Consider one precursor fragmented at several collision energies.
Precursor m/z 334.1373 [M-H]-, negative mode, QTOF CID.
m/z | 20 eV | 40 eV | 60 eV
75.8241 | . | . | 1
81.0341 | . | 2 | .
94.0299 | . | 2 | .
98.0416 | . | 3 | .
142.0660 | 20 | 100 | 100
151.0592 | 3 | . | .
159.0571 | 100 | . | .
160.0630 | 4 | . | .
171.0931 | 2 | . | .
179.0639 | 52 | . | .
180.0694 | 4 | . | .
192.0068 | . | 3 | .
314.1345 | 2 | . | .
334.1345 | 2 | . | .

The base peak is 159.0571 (C6H8FN2O2-) when the collision energy is low and 142.0660 (C10H8N-) when it is high.
formula	C17H19F2N3O2
smiles	O=C(NCCc1ccc2ccccc2n1)N1CC(F)(F)CC1CO
name	4,4-difluoro-2-(hydroxymethyl)-N-[2-(quinolin-2-yl)ethyl]pyrrolidine-1-carboxamide
